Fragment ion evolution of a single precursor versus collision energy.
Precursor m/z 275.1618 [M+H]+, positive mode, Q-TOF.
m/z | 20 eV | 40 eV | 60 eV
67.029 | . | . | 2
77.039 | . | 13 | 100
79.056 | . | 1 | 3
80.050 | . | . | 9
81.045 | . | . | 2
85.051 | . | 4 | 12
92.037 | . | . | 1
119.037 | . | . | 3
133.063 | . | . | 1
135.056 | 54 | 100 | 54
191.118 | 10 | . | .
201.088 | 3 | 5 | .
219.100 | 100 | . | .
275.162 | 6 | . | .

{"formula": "C13H18N6O", "smiles": "CC(C)(C)n1nc(C(=O)Nc2nnc[nH]2)cc1C1CC1"}
